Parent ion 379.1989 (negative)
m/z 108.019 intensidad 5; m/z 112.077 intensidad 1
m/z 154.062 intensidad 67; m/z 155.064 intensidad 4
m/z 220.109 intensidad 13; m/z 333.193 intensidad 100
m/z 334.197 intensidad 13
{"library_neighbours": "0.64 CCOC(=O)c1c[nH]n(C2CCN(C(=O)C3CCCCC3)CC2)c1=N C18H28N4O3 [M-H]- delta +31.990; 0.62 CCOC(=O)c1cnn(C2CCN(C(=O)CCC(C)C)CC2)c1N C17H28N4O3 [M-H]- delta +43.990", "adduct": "[M+HCOO]-", "candidate_formulas": "C17H26N4O3 (+0.6 ppm), C11H27N8O2P (+3.7 ppm), C15H31N2O4P (-4.3 ppm); 19 CHNOPSFCl formulas within 10 ppm", "formula": "C17H26N4O3", "neutral_losses": "CH2O2 (formic acid from the adduct) to 333.193", "rdbe": "7", "groups": "ester, amide, piperidine, imidazole", "smiles": "C1CC(n2cnc(C(=O)OCC)c2N)CCN1C(=O)C1CC1CC", "name": "rac-ethyl 5-amino-1-{1-[(1R,2R)-2-ethylcyclopropanecarbonyl]piperidin-4-yl}-1H-imidazole-4-carboxylate", "instrument": "Bruker timsTOF Pro 2", "collision_energy": "20 eV", "ccs": "202.4"}
